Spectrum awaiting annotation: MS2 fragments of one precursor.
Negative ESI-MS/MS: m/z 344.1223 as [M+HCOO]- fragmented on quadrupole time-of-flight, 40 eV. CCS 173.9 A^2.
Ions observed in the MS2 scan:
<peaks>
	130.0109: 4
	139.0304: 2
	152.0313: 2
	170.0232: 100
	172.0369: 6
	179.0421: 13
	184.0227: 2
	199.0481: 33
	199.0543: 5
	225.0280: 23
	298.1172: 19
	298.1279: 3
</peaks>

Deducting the [M+HCOO]- adduct from the precursor gives 344.1223 - 44.9982 = 299.1241 Da.
Mass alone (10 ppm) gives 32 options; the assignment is C14H16F3N3O, error -1.5 ppm, RDBE 7.
Interpretation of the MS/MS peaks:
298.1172 C14H15F3N3O-, loss of formic acid from the adduct (CH2O2)
225.0280 C10H4F3N2O-, loss of C5H13NO2
199.0481 C9H6F3N2-, loss of C6H11NO3
179.0421 C9H5F2N2-, loss of C6H12FNO3
170.0232 C8H3F3N-, loss of C7H14N2O3
The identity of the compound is N#Cc1ccc(NCC(=O)NC(C)(C)C)cc1C(F)(F)F, formula C14H16F3N3O.
